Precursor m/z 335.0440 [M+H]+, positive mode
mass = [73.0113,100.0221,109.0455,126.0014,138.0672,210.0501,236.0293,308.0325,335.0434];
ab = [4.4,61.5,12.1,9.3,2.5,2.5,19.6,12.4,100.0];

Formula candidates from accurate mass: C9H6F4N8S (-1.5 ppm), C14H11FN4OS2 (+2.7 ppm), C18H7FN2O4 (-6.8 ppm), C9H9F2N6O4P (-7.1 ppm); 109 CHNOPSFCl formulas within 10 ppm. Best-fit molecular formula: C14H11FN4OS2. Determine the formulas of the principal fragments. 236.0293 C10H7FN3OS+, 126.0014 C5H4NOS+, 109.0455 C7H6F+, 100.0221 C4H6NS+. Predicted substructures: amide, benzene ring, thiazole, aryl fluoride. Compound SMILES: Cc1ncsc1C(=O)Nc1nnc(Cc2cccc(F)c2)s1. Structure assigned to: N-{5-[(3-fluorophenyl)methyl]-1,3,4-thiadiazol-2-yl}-4-methyl-1,3-thiazole-5-carboxamide. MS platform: Bruker timsTOF Pro 2. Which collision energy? stepped 20/40/60 eV. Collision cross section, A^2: 180.3.
